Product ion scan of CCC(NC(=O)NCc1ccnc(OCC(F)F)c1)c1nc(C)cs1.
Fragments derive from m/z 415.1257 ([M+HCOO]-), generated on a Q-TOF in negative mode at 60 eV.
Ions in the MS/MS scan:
<pre>
- 70.9960 [52]
- 93.0219 [245]
- 98.0073 [1000]
- 118.0305 [310]
- 121.0411 [64]
- 145.0415 [76]
- 158.0426 [399]
- 158.0583 [85]
</pre>
